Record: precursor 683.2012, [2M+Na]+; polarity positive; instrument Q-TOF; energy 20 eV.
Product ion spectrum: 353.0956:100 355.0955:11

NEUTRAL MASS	330.1072
FORMULA	C14H22N2O3S2
